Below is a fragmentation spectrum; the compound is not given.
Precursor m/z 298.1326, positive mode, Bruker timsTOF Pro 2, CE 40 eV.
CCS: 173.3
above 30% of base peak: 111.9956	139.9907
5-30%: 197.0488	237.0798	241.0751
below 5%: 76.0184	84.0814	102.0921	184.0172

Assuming [M+H]+, what neutral mass results? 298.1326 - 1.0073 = 297.1253 Da.
Taking C14H20ClN3O2 from the 28 candidates at 10 ppm (+3.1 ppm error, RDBE 6).
Here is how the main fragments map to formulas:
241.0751 C11H14ClN2O2+, loss of C3H7N
237.0798 C12H14ClN2O+, loss of C2H7NO
197.0488 C9H10ClN2O+, loss of C5H11NO
139.9907 C6H3ClNO+, loss of C8H18N2O
111.9956 C5H3ClN+, loss of C9H18N2O2
For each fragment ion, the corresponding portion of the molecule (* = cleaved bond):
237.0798 *C(C)CN(CC(*)C)C(=O)c1cncc(Cl)c1
139.9907 *C(=O)c1cncc(Cl)c1
111.9956 *c1cncc(Cl)c1
The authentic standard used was 2-[(2R,6S)-4-(5-chloropyridine-3-carbonyl)-2,6-dimethylpiperazin-1-yl]ethan-1-ol, C14H20ClN3O2, SMILES CC1CN(C(=O)c2cncc(Cl)c2)CC(C)N1CCO.
